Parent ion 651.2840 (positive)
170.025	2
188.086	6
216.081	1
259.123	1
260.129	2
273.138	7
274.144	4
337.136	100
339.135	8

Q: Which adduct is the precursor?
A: [2M+Na]+
Q: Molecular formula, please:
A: C15H23FN2O2S
Q: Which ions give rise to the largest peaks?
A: 273.138 C14H19FN2NaO+
Q: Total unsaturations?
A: 5
Q: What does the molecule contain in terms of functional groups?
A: urea, benzene ring, aryl fluoride
Q: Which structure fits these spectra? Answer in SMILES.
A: Cc1cc(C(C)NC(=O)NC(C)CS(C)=O)cc(C)c1F
Q: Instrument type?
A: Bruker timsTOF Pro 2
Q: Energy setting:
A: 20/40/60 eV combined
Q: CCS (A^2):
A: 253.4
